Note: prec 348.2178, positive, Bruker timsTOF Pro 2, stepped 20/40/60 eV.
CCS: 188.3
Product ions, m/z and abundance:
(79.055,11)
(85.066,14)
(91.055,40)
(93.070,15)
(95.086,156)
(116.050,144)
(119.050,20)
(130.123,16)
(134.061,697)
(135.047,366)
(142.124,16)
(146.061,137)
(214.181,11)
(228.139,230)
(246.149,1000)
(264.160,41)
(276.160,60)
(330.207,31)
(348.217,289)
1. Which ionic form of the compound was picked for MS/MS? [M+H]+
2. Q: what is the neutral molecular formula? C20H29NO4
3. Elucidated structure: O=C(NCC1CCCC(O)C1)c1ccccc1COC1CCOCC1
